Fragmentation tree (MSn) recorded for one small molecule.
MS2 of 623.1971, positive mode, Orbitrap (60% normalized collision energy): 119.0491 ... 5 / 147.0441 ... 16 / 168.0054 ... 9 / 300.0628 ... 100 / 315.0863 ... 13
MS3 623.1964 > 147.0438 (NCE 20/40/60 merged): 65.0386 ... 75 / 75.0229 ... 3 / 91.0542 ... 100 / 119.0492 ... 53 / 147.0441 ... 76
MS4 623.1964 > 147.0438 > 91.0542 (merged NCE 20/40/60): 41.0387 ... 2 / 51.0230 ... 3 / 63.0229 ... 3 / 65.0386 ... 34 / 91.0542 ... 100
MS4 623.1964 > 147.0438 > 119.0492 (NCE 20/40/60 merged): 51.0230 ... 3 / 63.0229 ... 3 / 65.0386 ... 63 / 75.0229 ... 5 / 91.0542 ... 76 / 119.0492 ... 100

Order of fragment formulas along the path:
C29H35O15+ -(C20H28O13)-> C9H7O2+ -(C2O2)-> C7H7+
C29H35O15+ -(C20H28O13)-> C9H7O2+ -(CO)-> C8H7O+
Q: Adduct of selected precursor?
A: [M+H]+
Q: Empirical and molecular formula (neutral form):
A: C29H34O15
Q: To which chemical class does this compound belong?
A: Flavonoids / Flavonoid glycosides
Q: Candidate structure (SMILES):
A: COc1ccc(-c2cc(=O)c3c(O)c(OC)c(OC4OC(CO)C(O)C(O)C4OC4OC(C)C(O)C(O)C4O)cc3o2)cc1
